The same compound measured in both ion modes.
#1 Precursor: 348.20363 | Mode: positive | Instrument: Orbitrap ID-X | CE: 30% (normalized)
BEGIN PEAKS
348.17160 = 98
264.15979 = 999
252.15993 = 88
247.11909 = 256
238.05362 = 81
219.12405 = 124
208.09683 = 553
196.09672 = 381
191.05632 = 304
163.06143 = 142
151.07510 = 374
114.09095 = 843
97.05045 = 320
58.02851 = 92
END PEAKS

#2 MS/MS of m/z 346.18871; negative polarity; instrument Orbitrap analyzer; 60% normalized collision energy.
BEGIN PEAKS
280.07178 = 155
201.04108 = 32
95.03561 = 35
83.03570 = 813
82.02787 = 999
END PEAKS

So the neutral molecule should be 347.1964 from 348.20363 as [M+H]+; 347.1960 from 346.18871 as [M-H]-.
formula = C17H25N5O3
fragments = from the [M+H]+ precursor, 264.15979 C15H22NO3+, 208.09683 C11H14NO3+, 196.09672 C10H14NO3+, 151.07510 C9H11O2+, 114.09095 C6H12NO+
smiles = CCOc1cc(CNc2ncn[nH]2)ccc1OCC(=O)NC(C)(C)C
